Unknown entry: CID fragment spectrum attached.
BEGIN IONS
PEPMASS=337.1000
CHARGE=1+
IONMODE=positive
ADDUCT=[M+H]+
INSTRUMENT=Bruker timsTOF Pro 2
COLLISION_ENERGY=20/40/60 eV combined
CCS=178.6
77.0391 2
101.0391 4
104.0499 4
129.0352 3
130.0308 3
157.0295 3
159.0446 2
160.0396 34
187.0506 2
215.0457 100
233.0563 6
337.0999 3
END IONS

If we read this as [M+H]+, the neutral should be 337.1000 - 1.0073 = 336.0927 Da.
93 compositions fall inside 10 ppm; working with C16H14F2N2O4 (+1.7 ppm; RDBE 10).
Working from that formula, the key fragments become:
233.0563 C11H9N2O4+, loss of C5H6F2
215.0457 C11H7N2O3+, loss of C5H8F2O
Spectrum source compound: c1(C(=O)OCC2CC(F)(F)C2)cc(-c2ccc3c(c2)OCO3)n[nH]1, C16H14F2N2O4.
